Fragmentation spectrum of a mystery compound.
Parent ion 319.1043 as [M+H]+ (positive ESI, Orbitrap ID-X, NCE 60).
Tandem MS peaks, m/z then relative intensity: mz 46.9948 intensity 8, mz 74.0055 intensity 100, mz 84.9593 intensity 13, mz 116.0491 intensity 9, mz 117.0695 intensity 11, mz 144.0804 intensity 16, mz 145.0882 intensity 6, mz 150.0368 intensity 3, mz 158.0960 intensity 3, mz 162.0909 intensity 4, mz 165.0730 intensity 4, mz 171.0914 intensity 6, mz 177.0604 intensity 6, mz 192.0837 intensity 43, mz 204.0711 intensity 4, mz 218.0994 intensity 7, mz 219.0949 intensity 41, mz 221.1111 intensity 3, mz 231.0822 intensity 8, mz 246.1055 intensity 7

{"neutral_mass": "318.0973", "precursor_ion": "C15H19N4S2+", "fragments": "192.0837 C11H14NS+, 177.0604 C10H11NS+, 150.0368 C8H8NS+, 145.0882 C10H11N+, 144.0804 C10H10N+, 46.9948 CH3S+", "formula": "C15H18N4S2", "rdbe": "9", "groups": "thioether; pyridine", "smiles": "CSc1nncc(-c2cc3c(c(SC)n2)CCCCC3)n1"}
